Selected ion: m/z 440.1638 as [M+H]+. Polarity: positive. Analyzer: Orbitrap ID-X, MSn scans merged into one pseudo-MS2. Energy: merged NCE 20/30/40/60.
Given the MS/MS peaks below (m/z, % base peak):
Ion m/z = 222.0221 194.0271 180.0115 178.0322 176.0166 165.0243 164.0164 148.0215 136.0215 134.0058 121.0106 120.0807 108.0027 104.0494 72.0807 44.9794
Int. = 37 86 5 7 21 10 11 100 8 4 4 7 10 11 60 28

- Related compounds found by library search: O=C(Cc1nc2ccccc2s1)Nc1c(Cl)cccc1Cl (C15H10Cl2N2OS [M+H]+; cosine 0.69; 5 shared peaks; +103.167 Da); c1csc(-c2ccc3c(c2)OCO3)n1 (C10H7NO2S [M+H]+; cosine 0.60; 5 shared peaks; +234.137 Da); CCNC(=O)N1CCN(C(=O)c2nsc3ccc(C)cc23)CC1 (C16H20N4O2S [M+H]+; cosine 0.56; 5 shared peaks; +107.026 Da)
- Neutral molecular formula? C23H25N3O4S
- What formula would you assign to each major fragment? 222.0221 C10H8NO3S+; 194.0271 C9H8NO2S+; 176.0166 C9H6NOS+; 148.0215 C8H6NS+; 72.0807 C4H10N+
- Structural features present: amide; alcohol; benzene ring; pyrrolidine; thiazole
- Best-matching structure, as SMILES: O=C(NC(Cc1ccccc1)C(=O)N1CCCC1)C(O)C(O)c1nc2ccccc2s1
